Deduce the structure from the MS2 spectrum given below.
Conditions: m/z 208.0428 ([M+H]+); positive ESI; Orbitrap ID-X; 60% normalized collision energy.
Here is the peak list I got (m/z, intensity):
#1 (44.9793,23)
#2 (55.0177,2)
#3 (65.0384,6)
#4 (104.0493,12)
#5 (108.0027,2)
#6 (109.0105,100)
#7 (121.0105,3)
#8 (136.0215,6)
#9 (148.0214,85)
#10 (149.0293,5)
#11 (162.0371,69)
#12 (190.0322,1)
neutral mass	207.0354
precursor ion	C10H10NO2S+
fragments	162.0371 C9H8NS+; 148.0214 C8H6NS+; 136.0215 C7H6NS+
neutral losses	CH2O2 (formic acid (or H2O + CO)) to 162.0371, C2H4O2 (acetic acid) to 148.0214
formula	C10H9NO2S
rdbe	7
groups	carboxylic acid; benzene ring; thiazole
smiles	C(Cc1nc2ccccc2s1)C(=O)O
